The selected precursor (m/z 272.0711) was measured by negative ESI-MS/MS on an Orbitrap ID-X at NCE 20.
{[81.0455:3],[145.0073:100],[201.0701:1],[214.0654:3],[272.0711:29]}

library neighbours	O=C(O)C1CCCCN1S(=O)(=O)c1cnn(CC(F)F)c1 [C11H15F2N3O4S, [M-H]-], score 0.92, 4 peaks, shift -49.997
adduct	[M-H]-
neutral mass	273.0783
candidate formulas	C10H15N3O4S (+0.2 ppm), C13H12ClN5 (+0.9 ppm), C18H11NO2 (-2.2 ppm), C9H13FN5O2P (-2.6 ppm), C11H8FN7O (+3.4 ppm); 16 CHNOPSFCl formulas within 5 ppm
formula	C10H15N3O4S
fragments	145.0073 C4H5N2O2S-
smiles	Cn1cc(S(=O)(=O)N(CC(=O)O)CC2CC2)cn1
